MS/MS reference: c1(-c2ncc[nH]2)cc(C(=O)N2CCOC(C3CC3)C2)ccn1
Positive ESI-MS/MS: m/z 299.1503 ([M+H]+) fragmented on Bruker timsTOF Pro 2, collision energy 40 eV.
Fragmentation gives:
strong (>30%): 144.056 [C8H6N3+]
medium (5-30%): 117.045 [C7H5N2+] 172.052 [C9H6N3O+] 190.062
weak (<5%): 146.071 [C8H8N3+] 200.119 201.078 [C10H9N4O+] 299.152 [C16H19N4O2+]
